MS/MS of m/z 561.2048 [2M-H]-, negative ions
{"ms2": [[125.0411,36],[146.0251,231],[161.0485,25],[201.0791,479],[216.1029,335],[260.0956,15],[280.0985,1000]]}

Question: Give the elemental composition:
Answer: C14H16FNO4
Question: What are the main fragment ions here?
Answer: 280.0985 C14H15FNO4-; 216.1029 C13H14NO2-; 146.0251 C8H4NO2-
Question: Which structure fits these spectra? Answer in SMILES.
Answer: COc1ccc(C(=O)N(CC(=O)O)CC2CC2)c(F)c1
Question: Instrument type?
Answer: Bruker timsTOF Pro 2
Question: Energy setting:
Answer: 20/40/60 eV combined
Question: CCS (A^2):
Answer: 228.0
